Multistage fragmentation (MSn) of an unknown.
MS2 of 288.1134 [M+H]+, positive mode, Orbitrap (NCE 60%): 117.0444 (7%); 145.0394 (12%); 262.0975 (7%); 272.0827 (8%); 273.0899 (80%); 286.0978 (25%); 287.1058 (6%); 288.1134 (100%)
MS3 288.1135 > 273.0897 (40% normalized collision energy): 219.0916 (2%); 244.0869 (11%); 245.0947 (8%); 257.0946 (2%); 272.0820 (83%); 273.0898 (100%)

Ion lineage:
C18H14N3O+ -(CH3)-> C17H11N3O+
What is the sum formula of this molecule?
C18H13N3O
Q: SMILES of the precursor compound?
O=c1c2cnccc2cc2n1CCc1c-2[nH]c2ccccc12
Proper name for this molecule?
Parvine
